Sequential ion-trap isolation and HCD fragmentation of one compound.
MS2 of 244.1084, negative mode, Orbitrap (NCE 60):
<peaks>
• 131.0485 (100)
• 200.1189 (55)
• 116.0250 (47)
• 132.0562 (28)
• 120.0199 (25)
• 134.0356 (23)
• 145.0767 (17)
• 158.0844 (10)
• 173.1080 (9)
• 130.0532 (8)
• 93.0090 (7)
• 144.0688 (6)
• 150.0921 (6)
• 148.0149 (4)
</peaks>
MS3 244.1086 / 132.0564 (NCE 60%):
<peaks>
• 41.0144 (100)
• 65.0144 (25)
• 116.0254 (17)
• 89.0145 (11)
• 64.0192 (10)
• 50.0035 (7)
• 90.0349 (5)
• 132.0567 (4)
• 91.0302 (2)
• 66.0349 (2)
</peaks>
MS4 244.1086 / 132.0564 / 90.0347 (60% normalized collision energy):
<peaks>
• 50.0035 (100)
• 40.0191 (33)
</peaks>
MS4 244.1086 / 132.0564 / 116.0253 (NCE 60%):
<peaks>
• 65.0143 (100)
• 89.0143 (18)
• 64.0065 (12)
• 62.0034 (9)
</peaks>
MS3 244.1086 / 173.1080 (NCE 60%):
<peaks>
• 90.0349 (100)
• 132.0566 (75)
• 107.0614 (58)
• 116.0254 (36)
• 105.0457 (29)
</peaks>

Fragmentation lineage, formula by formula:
C13H14N3O2-, minus C6H8O2 gives C7H6N3-, minus CH2N2 gives C6H4N-
C13H14N3O2-, minus C6H8O2 gives C7H6N3-, minus CH4 gives C6H2N3-
adduct	[M-H]-
formula	C13H15N3O2
smiles	n1c(C)cc(C(=O)O)c2cnn(C3CCCC3)c12
name	1-cyclopentyl-6-methyl-1H-pyrazolo[3,4-b]pyridine-4-carboxylic acid
